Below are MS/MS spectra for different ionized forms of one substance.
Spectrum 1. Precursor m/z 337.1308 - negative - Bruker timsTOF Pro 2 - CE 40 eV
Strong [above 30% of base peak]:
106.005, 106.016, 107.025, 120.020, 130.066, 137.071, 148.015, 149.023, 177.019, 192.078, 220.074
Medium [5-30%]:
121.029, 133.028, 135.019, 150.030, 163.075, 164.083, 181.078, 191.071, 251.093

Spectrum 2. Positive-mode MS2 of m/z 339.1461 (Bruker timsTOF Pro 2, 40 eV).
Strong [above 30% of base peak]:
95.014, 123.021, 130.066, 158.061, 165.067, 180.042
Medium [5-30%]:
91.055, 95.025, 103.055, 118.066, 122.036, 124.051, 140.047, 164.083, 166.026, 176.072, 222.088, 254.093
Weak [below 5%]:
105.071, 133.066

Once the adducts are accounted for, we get 338.1381 from 337.1308 as [M-H]-, 338.1388 from 339.1461 as [M+H]+.
formula: C18H18N4O3
fragments: from the [M+H]+ precursor, 165.067 C8H9N2O2+; 158.061 C10H8NO+; 130.066 C9H8N+; 122.036 C5H4N3O+; 91.055 C7H7+
smiles: CCCn1nc(C(=O)Nc2cc(-c3ccc(C)cc3)no2)ccc1=O
